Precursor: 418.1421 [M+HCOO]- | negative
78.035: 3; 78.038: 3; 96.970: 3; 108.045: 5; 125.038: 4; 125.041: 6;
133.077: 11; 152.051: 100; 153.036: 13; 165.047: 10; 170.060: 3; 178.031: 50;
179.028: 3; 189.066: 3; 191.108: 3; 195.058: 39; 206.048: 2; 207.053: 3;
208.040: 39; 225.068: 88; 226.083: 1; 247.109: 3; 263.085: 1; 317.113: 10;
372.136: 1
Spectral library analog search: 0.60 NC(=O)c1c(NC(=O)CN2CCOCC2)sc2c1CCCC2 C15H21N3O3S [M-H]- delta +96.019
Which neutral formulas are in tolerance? C19H20FN3O4 (+0.3 ppm), C13H26Cl2FN5O2 (-2.3 ppm), C11H27N5O5S2 (-3.9 ppm), C13H29FN3O2PS2 (+4.3 ppm), C16H20N7O2P (+6.1 ppm); 88 CHNOPSFCl formulas within 10 ppm
What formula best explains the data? C19H20FN3O4
Peak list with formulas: 225.068 C10H10FN2O3-; 195.058 C9H8FN2O2-; 178.031 C9H5FNO2-; 153.036 C8H6FO2-; 152.051 C8H7FNO-
Putative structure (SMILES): O=C(NCc1cc(F)cc2c1OCOC2)NC1CCOC1c1ccncc1
Instrument: Bruker timsTOF Pro 2
CE: 40 eV
Collision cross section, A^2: 196.9
